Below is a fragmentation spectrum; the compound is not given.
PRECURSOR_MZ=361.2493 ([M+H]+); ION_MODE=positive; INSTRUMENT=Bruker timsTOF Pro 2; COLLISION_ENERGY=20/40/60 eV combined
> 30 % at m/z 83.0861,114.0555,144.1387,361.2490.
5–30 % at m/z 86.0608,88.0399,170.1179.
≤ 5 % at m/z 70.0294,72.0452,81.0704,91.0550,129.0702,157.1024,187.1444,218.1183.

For [M+H]+ the neutral molecule weighs 361.2493 - 1.0073 = 360.2420.
For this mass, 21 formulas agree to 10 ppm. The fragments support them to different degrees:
C18H33FN2O4 -1.1 ppm, 92%
C21H32N2O3 +2.0 ppm, 94%
C15H33N6O2P +4.9 ppm, 93%
On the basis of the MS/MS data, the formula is C21H32N2O3 (+2.0 ppm; 7 rings and double bonds).
With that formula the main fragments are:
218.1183 C13H16NO2+, loss of C8H17NO
170.1179 C9H16NO2+, loss of C12H17NO
144.1387 C8H18NO+, loss of C13H15NO2
129.0702 C10H9+, loss of C11H24N2O3
114.0555 C5H8NO2+, loss of C16H25NO
88.0399 C3H6NO2+, loss of C18H27NO
86.0608 C4H8NO+, loss of C17H25NO2
83.0861 C6H11+, loss of C15H22N2O3
70.0294 C3H4NO+, loss of C18H29NO2
Pieces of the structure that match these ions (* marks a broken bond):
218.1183 *C(=O)NCC1(c2ccccc2)CCOCC1
170.1179 *C(=O)N1CCOCC1CC(C)C
144.1387 *N1CCOCC1CC(C)C
114.0555 *C(=O)N1CCOCC1*
Formula C21H32N2O3 - structure CC(C)CC1COCCN1C(=O)NCC1(c2ccccc2)CCOCC1.
